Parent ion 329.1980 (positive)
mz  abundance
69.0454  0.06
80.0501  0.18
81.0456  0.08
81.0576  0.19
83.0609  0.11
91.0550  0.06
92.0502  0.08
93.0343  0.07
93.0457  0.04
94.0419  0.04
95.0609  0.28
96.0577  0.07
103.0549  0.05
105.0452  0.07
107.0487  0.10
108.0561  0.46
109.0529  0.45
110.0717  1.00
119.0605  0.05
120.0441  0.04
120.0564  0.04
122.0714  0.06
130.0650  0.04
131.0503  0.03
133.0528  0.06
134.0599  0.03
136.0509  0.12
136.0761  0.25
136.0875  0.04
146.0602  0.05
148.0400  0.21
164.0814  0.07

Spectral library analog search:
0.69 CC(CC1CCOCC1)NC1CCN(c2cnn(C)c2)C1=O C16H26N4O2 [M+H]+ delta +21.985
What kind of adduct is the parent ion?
[M+H]+
Write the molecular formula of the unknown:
C18H24N4O2
Proposed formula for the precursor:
C18H25N4O2+
Top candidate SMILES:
CC(C)COc1cccc(NC2CCN(c3cnn(C)c3)C2=O)c1
What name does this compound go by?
1-(1-methyl-1H-pyrazol-4-yl)-3-{[3-(2-methylpropoxy)phenyl]amino}pyrrolidin-2-one
MS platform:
Bruker timsTOF Pro 2
Collision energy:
60 eV
Collision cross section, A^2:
189.8
